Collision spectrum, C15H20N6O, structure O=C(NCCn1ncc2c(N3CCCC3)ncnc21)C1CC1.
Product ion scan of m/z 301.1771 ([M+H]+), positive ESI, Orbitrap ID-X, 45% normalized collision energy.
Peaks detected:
Strong, 30-100%: [190.109 [C9H12N5+]]
Medium, 5-30%: [112.075 [C6H10NO+] 216.125 [C11H14N5+] 233.151 [C11H17N6+]]
Weak, 0-5%: [69.033 [C4H5O+]]
